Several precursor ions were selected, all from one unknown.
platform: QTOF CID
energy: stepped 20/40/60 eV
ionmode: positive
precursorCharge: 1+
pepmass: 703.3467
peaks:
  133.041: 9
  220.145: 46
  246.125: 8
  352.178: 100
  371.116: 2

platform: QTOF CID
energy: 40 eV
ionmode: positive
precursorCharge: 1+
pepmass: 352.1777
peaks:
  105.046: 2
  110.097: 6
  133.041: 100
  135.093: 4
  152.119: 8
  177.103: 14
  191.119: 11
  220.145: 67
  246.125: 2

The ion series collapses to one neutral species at 351.1697 from 703.3467 as [2M+H]+; 351.1704 from 352.1777 as [M+H]+.
Give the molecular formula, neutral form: C19H21N5O2
Formula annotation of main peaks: from the [2M+H]+ precursor, 352.178 C19H22N5O2+; 246.125 C13H16N3O2+; 220.145 C12H18N3O+; 133.041 C7H5N2O+
Give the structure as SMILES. Cc1[nH]c(C#N)cc1C(=O)N1CC2CCCC2(c2nnc(C3CC3)o2)C1
